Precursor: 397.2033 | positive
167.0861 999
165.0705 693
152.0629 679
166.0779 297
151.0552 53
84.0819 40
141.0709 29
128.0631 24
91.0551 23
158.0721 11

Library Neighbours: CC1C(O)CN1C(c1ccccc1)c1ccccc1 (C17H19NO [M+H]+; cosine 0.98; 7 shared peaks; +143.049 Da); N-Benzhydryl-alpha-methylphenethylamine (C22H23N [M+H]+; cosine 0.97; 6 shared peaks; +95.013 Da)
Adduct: [M+H]+
Neutral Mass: 396.1950
Formula: C25H24N4O
Fragments: 167.0861 C13H11+, 166.0779 C13H10+, 165.0705 C13H9+, 84.0819 C5H10N+
Smiles: N#Cc1ccc(NC2CCN(C(=O)C(c3ccccc3)c3ccccc3)CC2)nc1
Instrument: Bruker timsTOF Pro 2
Collision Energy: 60 eV
Ccs: 204.2
